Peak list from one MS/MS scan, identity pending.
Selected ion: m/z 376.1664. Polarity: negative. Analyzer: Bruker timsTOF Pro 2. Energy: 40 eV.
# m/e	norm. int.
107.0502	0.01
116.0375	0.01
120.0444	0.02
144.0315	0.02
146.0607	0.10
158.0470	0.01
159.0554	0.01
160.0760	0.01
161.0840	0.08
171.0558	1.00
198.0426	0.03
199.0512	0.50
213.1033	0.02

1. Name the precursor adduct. [M-H]-
2. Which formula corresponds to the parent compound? C22H23N3O3
3. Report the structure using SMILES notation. C=CCN(Cc1ccc(OC)cc1)C(=O)CCc1nc2ccccc2c(=O)[nH]1
